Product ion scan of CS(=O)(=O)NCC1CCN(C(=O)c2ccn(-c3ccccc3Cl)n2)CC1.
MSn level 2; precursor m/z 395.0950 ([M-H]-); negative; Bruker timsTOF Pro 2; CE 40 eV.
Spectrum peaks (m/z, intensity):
# tall
93.997 [CH4NO2S-] / 177.022 [C9H6ClN2-]
# medium
78.973 [HNO2S-] / 141.046 [C9H5N2-] / 395.097 [C17H20ClN4O3S-]
# short
64.970 [HO2S-] / 78.986 [CH3O2S-]
Ion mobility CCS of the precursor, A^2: 194.4
